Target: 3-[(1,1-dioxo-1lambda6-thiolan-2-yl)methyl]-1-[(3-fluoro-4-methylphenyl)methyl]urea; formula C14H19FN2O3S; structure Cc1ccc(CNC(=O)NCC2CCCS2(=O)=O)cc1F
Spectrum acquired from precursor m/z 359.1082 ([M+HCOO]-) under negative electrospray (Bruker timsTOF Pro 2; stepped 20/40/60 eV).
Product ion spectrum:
90.985,31 "C2H3O2S-"; 148.043,112 "C5H10NO2S-"; 174.024,32; 181.078,999 "C9H10FN2O-"; 313.102,566 "C14H18FN2O3S-"; 359.109,64.
CCS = 183.8
